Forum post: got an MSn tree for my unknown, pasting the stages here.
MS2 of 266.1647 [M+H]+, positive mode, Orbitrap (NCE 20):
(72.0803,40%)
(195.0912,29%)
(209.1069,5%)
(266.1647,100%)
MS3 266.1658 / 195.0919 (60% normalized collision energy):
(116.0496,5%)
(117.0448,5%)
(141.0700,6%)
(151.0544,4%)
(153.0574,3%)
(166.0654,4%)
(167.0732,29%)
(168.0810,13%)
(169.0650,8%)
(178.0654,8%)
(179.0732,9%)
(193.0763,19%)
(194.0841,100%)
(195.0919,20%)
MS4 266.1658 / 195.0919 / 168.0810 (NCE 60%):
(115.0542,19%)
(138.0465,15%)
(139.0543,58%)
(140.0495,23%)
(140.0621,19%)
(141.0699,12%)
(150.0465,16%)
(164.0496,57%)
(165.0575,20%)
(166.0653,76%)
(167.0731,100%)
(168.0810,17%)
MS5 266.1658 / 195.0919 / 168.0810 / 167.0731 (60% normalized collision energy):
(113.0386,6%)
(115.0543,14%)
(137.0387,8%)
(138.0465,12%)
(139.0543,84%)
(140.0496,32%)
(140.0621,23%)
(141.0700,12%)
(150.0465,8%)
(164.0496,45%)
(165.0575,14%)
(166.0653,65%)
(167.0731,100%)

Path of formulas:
C17H20N3+, minus C4H9N gives C13H11N2+, minus CHN gives C12H10N+, minus H gives C12H9N+
formula	C17H19N3
smiles	C1c2ccccc2C2CN(C)CCN2c2ncccc21
name	mirtazapine
